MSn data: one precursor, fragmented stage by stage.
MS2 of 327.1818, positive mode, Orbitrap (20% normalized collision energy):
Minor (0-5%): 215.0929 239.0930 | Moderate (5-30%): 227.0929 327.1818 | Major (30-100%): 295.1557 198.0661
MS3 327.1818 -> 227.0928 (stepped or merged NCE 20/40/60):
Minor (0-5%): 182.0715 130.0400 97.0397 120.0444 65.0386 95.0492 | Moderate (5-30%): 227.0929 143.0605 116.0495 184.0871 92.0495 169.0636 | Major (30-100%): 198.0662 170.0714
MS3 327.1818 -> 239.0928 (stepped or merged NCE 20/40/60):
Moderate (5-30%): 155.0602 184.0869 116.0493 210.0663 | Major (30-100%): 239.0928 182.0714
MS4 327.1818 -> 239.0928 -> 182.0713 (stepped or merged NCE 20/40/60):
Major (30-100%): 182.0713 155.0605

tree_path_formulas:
C18H23N4O2+ -(C6H12O)-> C12H11N4O+
C18H23N4O2+ -(C5H12O)-> C13H11N4O+ -(C2H3NO)-> C11H8N3+
What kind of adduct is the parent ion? [M+H]+
Formula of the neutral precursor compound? C18H22N4O2
Structure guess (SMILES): COC1(C)CCN(C(=O)c2cccc(Nc3cnccn3)c2)CC1
